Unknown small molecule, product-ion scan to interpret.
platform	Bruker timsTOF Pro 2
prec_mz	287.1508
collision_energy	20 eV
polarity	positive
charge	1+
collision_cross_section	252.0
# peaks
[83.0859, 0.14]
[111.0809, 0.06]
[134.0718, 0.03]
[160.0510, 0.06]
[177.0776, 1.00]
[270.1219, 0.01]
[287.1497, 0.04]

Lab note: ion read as [M+H]+, so M = 287.1508 - 1.0073 = 286.1435 Da.
Accurate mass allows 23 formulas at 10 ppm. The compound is C15H18N4O2 (+1.9 ppm, 9 rings plus double bonds).
Going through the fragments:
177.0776 C8H9N4O+, loss of C7H10O
160.0510 C8H6N3O+, loss of C7H13NO
83.0859 C6H11+, loss of C9H8N4O2
Interpreted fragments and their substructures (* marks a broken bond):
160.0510 *Nc1ccc(-c2noc(*)n2)cc1
83.0859 *CC1CCCC1
This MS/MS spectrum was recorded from c1cc(NC(N)=O)ccc1-c1noc(CC2CCCC2)n1, which has the formula C15H18N4O2.
